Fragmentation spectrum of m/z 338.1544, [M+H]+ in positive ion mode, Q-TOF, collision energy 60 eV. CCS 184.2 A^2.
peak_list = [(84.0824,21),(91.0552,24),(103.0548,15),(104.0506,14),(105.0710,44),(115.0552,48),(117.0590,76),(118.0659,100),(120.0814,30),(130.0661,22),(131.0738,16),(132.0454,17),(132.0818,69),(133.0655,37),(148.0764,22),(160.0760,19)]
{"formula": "C16H23N3O3S", "fragments": "132.0818 C9H10N+, 120.0814 C8H10N+, 118.0659 C8H8N+, 115.0552 C9H7+, 105.0710 C8H9+", "smiles": "c1(S(=O)(=O)N2CCC(N(C)C)C2)ccc2c(c1)CCCC(=O)N2", "name": "7-{[3-(dimethylamino)pyrrolidin-1-yl]sulfonyl}-2,3,4,5-tetrahydro-1H-1-benzazepin-2-one"}
